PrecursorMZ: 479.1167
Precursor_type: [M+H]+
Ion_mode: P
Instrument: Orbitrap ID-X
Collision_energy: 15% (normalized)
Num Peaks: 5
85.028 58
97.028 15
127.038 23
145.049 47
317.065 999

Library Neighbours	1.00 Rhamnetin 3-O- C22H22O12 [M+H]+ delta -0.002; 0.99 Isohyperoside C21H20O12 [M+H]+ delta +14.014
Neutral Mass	478.1111
Candidate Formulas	C10H26Cl2F2N8O5S (+0.5 ppm), C19H17ClF6N6 (-2.8 ppm), C21H29Cl2O6P (+3.2 ppm), C22H22O12 (-3.6 ppm), C18H27ClN4O5S2 (-3.6 ppm); 221 CHNOPSFCl formulas within 5 ppm
Formula	C22H22O12
Neutral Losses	C6H10O5 (an anhydrohexose) to 317.065
Class	Flavonoids / Flavonoid glycosides
Np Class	Shikimates and Phenylpropanoids / Flavonoids
Smiles	COc1cc(-c2oc3cc(O)cc(O)c3c(=O)c2OC2OC(CO)C(O)C(O)C2O)ccc1O
Name	isorhamnetin-3-O-glucoside
Reported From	Ginkgo biloba, Brassica rapa, Anthyllis onobrychoides, Warburgia stuhlmannii, among others
